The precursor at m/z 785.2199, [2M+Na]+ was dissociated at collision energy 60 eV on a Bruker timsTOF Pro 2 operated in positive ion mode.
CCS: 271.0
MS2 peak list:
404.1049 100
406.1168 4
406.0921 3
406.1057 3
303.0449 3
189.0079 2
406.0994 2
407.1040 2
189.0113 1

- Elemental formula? C20H19N3O3S
- Molecular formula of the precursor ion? C40H38N6NaO6S2+
